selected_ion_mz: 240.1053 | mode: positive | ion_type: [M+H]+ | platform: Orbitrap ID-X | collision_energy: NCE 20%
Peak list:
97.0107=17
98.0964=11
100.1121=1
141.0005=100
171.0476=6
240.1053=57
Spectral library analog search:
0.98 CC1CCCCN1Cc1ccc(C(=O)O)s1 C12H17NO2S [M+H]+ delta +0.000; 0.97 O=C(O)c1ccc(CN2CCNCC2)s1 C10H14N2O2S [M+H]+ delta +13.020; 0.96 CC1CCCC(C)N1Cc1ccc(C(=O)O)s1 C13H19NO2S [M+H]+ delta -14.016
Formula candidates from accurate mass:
C12H17NO2S (+0.1 ppm), C9H15F2NO4 (+4.6 ppm), C9H18FNO3S (-4.7 ppm); 5 CHNOPSFCl formulas within 5 ppm
Neutral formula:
C12H17NO2S
What's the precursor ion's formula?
C12H18NO2S+
Fragment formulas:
141.0005 C6H5O2S+; 98.0964 C6H12N+; 97.0107 C5H5S+
Elucidated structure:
CC1CCCN(Cc2ccc(C(=O)O)s2)C1
